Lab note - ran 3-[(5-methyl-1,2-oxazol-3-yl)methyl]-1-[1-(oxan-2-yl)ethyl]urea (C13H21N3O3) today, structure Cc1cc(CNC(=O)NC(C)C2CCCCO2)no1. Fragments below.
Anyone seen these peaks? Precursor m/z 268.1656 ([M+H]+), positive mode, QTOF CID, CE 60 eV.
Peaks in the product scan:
above 30% of base peak: [84.044; 94.066; 96.045]
5-30%: [65.040; 67.041; 67.056; 68.050; 71.048; 77.039; 77.047; 79.055; 91.055; 103.057; 106.054; 106.062; 113.071; 114.080; 134.060]
Ion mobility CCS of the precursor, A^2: 159.5
